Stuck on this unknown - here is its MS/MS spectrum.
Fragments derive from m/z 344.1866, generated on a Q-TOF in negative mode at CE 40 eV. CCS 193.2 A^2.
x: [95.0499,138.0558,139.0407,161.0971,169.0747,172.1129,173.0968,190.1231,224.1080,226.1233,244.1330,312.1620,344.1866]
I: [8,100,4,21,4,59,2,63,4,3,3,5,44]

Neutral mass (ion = [M-H]-): 344.1866 + 1.0073 = 345.1939 Da.
At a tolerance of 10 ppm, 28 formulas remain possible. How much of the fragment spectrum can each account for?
C20H27NO4 -0.4 ppm, 100%
C13H27N7O2S -2.4 ppm, 96%
C14H28N5O3P +2.6 ppm, 100%
C13H24FN7O3 +4.1 ppm, 98%
C18H24FN5O -7.6 ppm, 97%
Rather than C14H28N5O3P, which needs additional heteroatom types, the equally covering C20H27NO4 is selected (-0.4 ppm, RDBE 8).
Can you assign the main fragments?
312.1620 C19H22NO3-, loss of methanol (CH4O)
190.1231 C12H16NO-, loss of C8H10O3
172.1129 C12H14N-, loss of C8H12O4
169.0747 C8H11NO3-, loss of C12H15O
161.0971 C11H13O-, loss of C9H13NO3
138.0558 C7H8NO2-, loss of C13H18O2
95.0499 C6H7O-, loss of C14H19NO3
Interpreted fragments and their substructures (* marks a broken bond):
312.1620 *c1ccccc1C1(CNC(=O)C2CCC(C(=O)O)C2)CCCC1
190.1231 *NCC1(c2ccccc2O*)CCCC1
172.1129 *NCC1(c2ccccc2*)CCCC1
169.0747 *CNC(=O)C1CCC(C(=O)O)C1
Conclusion: rac-(1R,3S)-3-({[1-(2-methoxyphenyl)cyclopentyl]methyl}carbamoyl)cyclopentane-1-carboxylic acid, C20H27NO4, COc1ccccc1C1(CNC(=O)C2CCC(C(=O)O)C2)CCCC1.
Without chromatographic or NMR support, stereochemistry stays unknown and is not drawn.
